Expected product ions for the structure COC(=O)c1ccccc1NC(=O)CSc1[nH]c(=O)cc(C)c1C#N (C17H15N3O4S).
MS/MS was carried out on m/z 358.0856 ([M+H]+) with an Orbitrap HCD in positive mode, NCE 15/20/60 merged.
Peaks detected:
STRONG | 152.0707 [C8H10NO2+]; 207.0223 [C9H7N2O2S+]; 179.0270 [C8H7N2OS+]; 120.0442 [C7H6NO+]
MEDIUM | 151.0320 [C7H7N2S+]; 138.0004 [C6H4NOS+]; 92.0491 [C6H6N+]; 150.0004 [C7H4NOS+]; 124.0211 [C6H6NS+]
WEAK | 152.0161 [C7H6NOS+]; 65.0382; 121.0392 [C6H5N2O+]; 135.0549 [C7H7N2O+]; 122.0055 [C6H4NS+]; 133.0392 [C7H5N2O+]
